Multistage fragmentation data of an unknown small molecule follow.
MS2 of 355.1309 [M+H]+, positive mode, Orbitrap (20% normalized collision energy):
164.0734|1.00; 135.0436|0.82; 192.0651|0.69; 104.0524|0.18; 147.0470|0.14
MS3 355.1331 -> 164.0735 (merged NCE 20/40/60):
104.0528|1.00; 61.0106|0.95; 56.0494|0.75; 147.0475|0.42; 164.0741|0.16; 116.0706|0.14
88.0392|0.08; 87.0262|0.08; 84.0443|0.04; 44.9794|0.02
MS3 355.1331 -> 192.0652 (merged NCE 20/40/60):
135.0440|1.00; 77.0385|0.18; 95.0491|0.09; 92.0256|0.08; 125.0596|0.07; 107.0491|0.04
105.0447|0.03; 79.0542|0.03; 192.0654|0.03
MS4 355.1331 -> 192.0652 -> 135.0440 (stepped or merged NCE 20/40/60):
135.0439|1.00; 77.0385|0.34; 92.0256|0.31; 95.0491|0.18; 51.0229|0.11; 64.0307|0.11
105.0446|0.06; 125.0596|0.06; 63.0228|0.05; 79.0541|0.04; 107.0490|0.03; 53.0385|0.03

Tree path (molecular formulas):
C16H23N2O5S+ -(C10H9NO3)-> C6H14NO2S+
C16H23N2O5S+ -(C6H13NO2S)-> C10H10NO3+ -(C2H3NO)-> C8H7O2+
{"formula": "C16H22N2O5S", "smiles": "COC(=O)C(CCSC)NC(=O)CNC(=O)c1ccc(OC)cc1"}
